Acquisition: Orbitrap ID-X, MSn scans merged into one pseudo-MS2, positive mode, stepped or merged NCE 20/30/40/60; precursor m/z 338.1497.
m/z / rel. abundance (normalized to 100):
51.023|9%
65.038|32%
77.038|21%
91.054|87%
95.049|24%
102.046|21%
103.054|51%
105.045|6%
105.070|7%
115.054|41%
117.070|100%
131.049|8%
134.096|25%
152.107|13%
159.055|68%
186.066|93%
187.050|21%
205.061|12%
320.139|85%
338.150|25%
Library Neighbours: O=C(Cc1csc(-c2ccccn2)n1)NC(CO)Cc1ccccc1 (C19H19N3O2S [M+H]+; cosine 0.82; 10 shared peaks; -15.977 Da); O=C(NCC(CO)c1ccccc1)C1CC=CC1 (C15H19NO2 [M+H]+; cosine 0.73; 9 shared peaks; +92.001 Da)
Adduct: [M+H]+
Candidate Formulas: C17H21F2N3S (0.0 ppm), C19H19N3O3 (-0.6 ppm), C8H22ClF2N7O3 (-4.9 ppm); 24 CHNOPSFCl formulas within 5 ppm
Formula: C19H19N3O3
Fragments: 186.066 C10H8N3O+, 117.070 C9H9+, 91.054 C7H7+
Diagnostic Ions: 91.054 = benzyl/tropylium, 77.038 = phenyl
Smiles: O=C(Cc1n[nH]c(=O)c2ccccc12)NC(CO)Cc1ccccc1
